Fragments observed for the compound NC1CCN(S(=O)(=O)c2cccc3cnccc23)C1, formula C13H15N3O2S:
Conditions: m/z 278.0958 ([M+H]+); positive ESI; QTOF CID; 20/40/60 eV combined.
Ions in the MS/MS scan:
85.077 [0.05] [C4H9N2+]
128.050 [0.17] [C9H6N+]
129.058 [0.33] [C9H7N+]
130.065 [0.14] [C9H8N+]
145.053 [0.07]
146.061 [0.28]
192.011 [0.07] [C9H6NO2S+]
194.028 [0.30] [C9H8NO2S+]
261.070 [0.05] [C13H13N2O2S+]
278.097 [1.00] [C13H16N3O2S+]
